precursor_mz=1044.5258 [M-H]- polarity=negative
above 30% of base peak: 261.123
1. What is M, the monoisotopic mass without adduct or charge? 1045.5345
2. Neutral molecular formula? C50H71N13O12
3. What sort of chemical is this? Carboxylic acids and derivatives / Amino acids, peptides, and analogues
4. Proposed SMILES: O=C(C(Cc1cnc[nH]1)NC(=O)C(NC(=O)C(Cc1ccc(O)cc1)NC(=O)C(NC(=O)C(CCCN=C(N)N)NC(=O)C(N)CC(=O)O)C(C)C)C(C)CC)N1CCCC1C(=O)NC(Cc1ccccc1)C(=O)O
5. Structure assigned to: Angiotensin ii
6. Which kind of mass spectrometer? Orbitrap ID-X
7. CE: 30% (normalized)
